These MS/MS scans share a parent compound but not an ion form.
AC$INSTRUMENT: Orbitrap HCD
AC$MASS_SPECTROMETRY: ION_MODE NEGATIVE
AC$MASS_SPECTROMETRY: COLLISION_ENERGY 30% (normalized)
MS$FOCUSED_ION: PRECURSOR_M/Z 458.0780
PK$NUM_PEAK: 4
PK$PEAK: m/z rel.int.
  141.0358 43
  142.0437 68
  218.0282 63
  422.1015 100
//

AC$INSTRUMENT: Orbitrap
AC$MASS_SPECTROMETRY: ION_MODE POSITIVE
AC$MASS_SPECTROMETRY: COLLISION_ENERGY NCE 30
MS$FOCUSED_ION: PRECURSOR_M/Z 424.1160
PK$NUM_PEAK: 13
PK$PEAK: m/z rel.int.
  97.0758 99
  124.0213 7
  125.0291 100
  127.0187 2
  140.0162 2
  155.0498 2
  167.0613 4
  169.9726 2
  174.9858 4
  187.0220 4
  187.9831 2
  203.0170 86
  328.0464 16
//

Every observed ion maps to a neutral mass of 423.1086 from 458.0780 as [M+Cl]-; 423.1087 from 424.1160 as [M+H]+.
{"formula": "C19H22FN3O3S2", "fragments": "from the [M+Cl]- precursor, 422.1015 C19H21FN3O3S2-", "smiles": "CCOc1ccc(S(=O)(=O)NCC(c2ccsc2)n2nc(C)cc2C)cc1F"}
